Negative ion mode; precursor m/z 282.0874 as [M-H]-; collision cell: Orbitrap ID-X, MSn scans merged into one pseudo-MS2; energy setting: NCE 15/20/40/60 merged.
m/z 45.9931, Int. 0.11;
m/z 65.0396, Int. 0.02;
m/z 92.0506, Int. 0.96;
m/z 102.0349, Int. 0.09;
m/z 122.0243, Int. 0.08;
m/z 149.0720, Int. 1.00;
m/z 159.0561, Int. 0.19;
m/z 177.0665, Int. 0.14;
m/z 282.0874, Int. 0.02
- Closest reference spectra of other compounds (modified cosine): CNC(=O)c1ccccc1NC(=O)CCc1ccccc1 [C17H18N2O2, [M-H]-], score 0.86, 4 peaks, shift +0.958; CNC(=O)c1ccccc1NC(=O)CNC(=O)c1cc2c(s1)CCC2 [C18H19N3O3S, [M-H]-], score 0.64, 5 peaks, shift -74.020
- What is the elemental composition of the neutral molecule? C15H13N3O3
- What's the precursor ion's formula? C15H12N3O3-
- Structure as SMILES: CN1C(=O)c2ccccc2NC1c1ccc([N+](=O)[O-])cc1
